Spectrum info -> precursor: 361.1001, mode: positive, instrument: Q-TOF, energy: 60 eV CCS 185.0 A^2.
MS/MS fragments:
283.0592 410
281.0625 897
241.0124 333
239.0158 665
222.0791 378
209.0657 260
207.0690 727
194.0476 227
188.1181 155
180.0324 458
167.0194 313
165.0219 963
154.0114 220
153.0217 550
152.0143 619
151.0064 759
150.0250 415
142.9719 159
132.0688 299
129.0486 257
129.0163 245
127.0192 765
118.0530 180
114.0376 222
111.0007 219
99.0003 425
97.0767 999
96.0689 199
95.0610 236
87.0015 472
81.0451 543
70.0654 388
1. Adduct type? [M+H]+
2. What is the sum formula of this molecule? C16H17ClN6S
3. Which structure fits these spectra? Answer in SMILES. Clc1cccc(-n2c(SCc3cn[nH]c3)nnc2N2CCCC2)c1
